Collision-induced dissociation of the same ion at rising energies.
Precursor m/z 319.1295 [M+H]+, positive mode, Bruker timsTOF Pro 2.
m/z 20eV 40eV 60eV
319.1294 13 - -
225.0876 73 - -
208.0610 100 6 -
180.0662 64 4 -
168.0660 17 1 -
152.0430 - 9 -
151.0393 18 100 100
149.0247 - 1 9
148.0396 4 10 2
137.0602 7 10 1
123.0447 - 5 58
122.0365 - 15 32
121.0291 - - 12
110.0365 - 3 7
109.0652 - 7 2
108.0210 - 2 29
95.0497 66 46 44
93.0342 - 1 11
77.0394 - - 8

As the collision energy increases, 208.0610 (C10H10NO4+) gives way to 151.0393 (C8H7O3+) as the dominant ion.
Identify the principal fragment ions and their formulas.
225.0876 C10H13N2O4+, 208.0610 C10H10NO4+, 180.0662 C9H10NO3+, 168.0660 C8H10NO3+, 151.0393 C8H7O3+, 148.0396 C8H6NO2+, 123.0447 C7H7O2+, 122.0365 C7H6O2+
Provide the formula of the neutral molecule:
C16H18N2O5
Connectivity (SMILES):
COc1cc(C(=O)NCCc2ccco2)ccc1OCC(N)=O
